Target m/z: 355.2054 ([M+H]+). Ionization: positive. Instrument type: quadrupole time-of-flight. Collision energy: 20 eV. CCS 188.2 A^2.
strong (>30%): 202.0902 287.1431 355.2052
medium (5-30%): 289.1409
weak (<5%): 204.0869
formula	C18H30N2O3S
smiles	CC(C1CC1)N(C(=O)CN1CCC2(CCC2)S(=O)(=O)CC1)C1CC1
